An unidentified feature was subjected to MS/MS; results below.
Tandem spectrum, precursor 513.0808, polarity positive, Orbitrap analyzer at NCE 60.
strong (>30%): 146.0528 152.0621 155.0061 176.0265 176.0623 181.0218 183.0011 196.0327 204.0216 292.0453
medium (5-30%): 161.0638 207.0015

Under [M+H]+, neutral M equals 513.0808 - 1.0073 = 512.0735 Da.
Accurate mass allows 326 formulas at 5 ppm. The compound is C24H16Cl2F2N6O (+0.9 ppm, 18 rings plus double bonds).
Top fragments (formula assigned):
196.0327 C10H8ClFN+, loss of C14H9ClFN5O
181.0218 C10H7ClF+, loss of C14H10ClFN6O
176.0623 C9H7FN3+, loss of C15H10Cl2FN3O
176.0265 C10H7ClN+, loss of C14H10ClF2N5O
152.0621 C7H7FN3+, loss of C17H10Cl2FN3O
The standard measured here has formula C24H16Cl2F2N6O and structure CC1=C(C(=O)Nc2cc3cn[nH]c3cc2F)C(c2ccc(Cl)cc2F)N=C(c2ccnc(Cl)c2)N1.
